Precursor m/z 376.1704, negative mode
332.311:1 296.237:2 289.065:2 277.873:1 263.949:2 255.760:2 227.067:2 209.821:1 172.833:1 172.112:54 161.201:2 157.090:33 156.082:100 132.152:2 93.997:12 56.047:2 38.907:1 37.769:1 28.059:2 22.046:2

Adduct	[M-H]-
Neutral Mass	377.1773
Formula	C19H27N3O3S
Groups	amide, sulfonamide, benzene ring, indole, piperidine
Smiles	CC(C)(C)c1ccc2cc(C(=O)NC3CCCN(S(C)(=O)=O)C3)[nH]c2c1
Instrument	Bruker timsTOF Pro 2
Collision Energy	60 eV
Ccs	209.3
